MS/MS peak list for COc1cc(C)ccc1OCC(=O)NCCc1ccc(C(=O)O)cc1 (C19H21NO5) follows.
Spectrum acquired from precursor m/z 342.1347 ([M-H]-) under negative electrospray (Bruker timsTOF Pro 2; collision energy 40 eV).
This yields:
- s (>30%): 122.038 [C7H6O2-]
- m (5-30%): 121.030 [C7H5O2-]	137.061 [C8H9O2-]	135.045 [C8H7O2-]	147.046 [C9H7O2-]	121.053	91.056 [C7H7-]
- w (<5%): 163.041 [C9H7O3-]
